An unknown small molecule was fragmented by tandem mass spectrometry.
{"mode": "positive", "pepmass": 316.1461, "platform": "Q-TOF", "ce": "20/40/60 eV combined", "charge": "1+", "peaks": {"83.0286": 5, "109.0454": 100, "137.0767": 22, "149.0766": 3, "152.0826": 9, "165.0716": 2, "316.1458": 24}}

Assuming [M+H]+, subtracting the adduct gives 316.1461 - 1.0073 = 315.1388 Da for the neutral.
Accurate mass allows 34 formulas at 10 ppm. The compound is C17H18FN3O2 (+1.6 ppm, 10 rings plus double bonds).
Diagnostic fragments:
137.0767 C9H10F+, loss of C8H9N3O2
109.0454 C7H6F+, loss of C10H13N3O2; fluorobenzyl
Best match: CCCc1nc(-c2noc(C(C)Cc3cccc(F)c3)n2)co1 [C17H18FN3O2]
